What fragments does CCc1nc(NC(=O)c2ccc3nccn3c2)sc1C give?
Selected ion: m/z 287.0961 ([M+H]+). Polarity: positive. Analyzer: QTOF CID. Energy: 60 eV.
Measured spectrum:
{"MZ": [169.0435, 154.0200, 144.0561, 119.0609, 118.0530, 117.0451, 107.0606, 78.0340],
 "i": [353, 148, 207, 762, 999, 817, 126, 949]}
Ion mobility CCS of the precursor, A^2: 169.7
